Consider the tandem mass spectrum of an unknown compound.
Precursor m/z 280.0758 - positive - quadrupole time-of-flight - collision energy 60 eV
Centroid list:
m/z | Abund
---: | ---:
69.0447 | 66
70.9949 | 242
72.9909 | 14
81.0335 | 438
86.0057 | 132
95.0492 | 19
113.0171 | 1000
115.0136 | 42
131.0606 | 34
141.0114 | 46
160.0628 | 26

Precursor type [M+H]+; M(neutral) = 280.0758 - 1.0073 = 279.0685 Da.
Of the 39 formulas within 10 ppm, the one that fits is C12H13N3O3S (+2.7 ppm, RDBE 8).
Fragment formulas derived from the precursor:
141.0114 C5H5N2OS+, loss of C7H9NO2
113.0171 C4H5N2S+, loss of C8H9NO3
86.0057 C3H4NS+, loss of C9H10N2O3
81.0335 C5H5O+, loss of C7H9N3O2S
Substructures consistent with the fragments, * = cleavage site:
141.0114 *c1nc(CC(N)=O)cs1
113.0171 *Cc1csc(N*)n1
86.0057 *c1csc(*)n1
81.0335 *Cc1ccco1
What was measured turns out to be NC(=O)Cc1csc(NC(=O)CCc2ccco2)n1, i.e. C12H13N3O3S.
